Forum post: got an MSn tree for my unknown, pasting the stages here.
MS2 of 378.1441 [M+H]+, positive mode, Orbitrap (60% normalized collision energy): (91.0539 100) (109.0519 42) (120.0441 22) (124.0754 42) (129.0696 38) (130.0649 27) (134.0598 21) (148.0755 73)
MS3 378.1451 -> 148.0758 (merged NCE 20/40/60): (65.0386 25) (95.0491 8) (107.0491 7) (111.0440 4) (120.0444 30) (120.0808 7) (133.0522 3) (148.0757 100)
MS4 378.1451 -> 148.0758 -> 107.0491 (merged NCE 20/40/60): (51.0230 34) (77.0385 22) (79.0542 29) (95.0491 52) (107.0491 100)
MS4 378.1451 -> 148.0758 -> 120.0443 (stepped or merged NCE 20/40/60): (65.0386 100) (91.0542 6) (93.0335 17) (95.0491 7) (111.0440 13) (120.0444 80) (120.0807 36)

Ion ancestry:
C21H20N3O4+ -(C12H10N2O3)-> C9H10NO+ -(C2H3N)-> C7H7O+
C21H20N3O4+ -(C12H10N2O3)-> C9H10NO+ -(C2H4)-> C7H6NO+
FORMULA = C21H19N3O4
CLASS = Organic acids and derivatives > Carboxylic acids and derivatives > Amino acids, peptides, and analogues
SMILES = c12ccccc1OCC(NC(=O)c1cc(Cc3ccccc3)on1)C(=O)N2C
